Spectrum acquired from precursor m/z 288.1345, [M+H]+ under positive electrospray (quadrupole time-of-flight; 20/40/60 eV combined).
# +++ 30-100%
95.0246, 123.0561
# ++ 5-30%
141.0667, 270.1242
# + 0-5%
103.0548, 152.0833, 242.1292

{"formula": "C15H17N3O3", "smiles": "CCn1cc(C(=O)NCC(C(=O)O)c2ccccc2)cn1"}
